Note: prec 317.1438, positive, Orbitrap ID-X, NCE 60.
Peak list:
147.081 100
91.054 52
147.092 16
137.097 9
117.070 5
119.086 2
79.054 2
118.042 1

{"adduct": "[M+H]+", "formula": "C16H20N4OS", "smiles": "CCCc1ccc(C(=O)N2CCN(c3cnsn3)CC2)cc1"}
